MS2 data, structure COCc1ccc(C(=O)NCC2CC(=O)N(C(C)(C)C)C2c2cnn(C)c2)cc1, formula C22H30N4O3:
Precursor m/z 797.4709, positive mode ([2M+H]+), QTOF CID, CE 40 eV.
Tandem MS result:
149.0602|31; 166.0980|113; 178.0979|551; 222.1601|448;
234.1608|999; 343.1755|44; 399.2397|588
